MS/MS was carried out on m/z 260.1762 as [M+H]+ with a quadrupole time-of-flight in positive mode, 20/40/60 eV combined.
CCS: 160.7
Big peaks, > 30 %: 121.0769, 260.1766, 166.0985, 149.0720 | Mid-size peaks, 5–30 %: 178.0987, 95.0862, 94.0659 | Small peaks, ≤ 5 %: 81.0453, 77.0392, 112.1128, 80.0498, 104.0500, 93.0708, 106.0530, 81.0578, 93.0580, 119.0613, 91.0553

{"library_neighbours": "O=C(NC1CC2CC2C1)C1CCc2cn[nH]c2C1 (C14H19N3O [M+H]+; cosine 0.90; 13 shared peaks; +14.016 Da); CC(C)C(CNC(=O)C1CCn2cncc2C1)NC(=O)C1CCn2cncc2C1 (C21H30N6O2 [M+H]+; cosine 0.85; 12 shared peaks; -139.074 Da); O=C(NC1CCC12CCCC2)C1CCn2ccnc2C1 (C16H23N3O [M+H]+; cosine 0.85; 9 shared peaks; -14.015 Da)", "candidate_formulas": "C15H21N3O (+1.8 ppm), C12H22FN3O2 (-2.6 ppm), C13H26NO2P (-4.6 ppm), C14H26ClNO (-5.3 ppm), C8H18FN9 (+7.7 ppm); 6 CHNOPSFCl formulas within 10 ppm", "formula": "C15H21N3O", "precursor_ion": "C15H22N3O+", "fragments": "178.0987 C9H12N3O+; 166.0985 C8H12N3O+; 149.0720 C8H9N2O+; 121.0769 C7H9N2+; 95.0862 C7H11+", "smiles": "O=C(NCCC1=CCCC1)C1CCc2cn[nH]c2C1"}
